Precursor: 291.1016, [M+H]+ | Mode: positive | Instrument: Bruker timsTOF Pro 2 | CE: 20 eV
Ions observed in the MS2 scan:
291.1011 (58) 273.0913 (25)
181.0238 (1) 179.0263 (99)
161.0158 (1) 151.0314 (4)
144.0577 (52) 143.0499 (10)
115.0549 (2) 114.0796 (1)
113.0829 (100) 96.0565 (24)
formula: C14H15ClN4O
smiles: C1(C(=O)NCc2n[nH]c(C)n2)CC1c1ccc(Cl)cc1
